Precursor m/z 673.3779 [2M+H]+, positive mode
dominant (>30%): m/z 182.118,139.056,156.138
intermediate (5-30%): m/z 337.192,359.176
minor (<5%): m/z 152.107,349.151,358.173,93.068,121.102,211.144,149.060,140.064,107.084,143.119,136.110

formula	C18H25FN2O3
fragments	337.192 C18H26FN2O3+; 182.118 C10H16NO2+; 156.138 C9H18NO+; 152.107 C9H14NO+; 139.056 C8H8FO+
smiles	COc1ccc(CNC(=O)N2CCC(C3CCOCC3)C2)cc1F
instrument	Bruker timsTOF Pro 2
collision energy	60 eV
ccs	261.1
